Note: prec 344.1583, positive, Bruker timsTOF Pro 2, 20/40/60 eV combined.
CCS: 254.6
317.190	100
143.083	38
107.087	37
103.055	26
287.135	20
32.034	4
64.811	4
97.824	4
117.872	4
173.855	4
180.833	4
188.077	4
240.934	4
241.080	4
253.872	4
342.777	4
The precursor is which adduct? [M+H]+
Give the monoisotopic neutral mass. 343.1508
What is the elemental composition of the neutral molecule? C16H20F3N3O2
Deduce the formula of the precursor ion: C16H21F3N3O2+
Identify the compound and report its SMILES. CC(C)(NC(=O)NC)C(=O)NC1CC1c1ccccc1C(F)(F)F
What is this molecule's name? 2-methyl-2-[(methylcarbamoyl)amino]-N-{2-[2-(trifluoromethyl)phenyl]cyclopropyl}propanamide
